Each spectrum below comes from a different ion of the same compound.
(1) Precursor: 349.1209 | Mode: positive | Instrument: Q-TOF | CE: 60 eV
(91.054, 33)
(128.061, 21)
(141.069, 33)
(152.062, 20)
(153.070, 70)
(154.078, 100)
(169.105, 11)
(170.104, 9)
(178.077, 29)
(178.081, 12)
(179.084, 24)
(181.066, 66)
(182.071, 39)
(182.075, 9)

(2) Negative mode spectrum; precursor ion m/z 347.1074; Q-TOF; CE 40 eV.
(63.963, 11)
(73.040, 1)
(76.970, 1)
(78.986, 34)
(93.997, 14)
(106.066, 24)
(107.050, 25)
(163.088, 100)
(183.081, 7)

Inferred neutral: 348.1136 from 349.1209 as [M+H]+; 348.1147 from 347.1074 as [M-H]-
Question: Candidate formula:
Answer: C17H20N2O4S
Question: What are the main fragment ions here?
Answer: from the [M+H]+ precursor, 181.066 C13H9O+; 154.078 C12H10+; 153.070 C12H9+; 91.054 C7H7+
Question: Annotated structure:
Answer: Cc1ccccc1Oc1ccccc1CNC(=O)CNS(C)(=O)=O
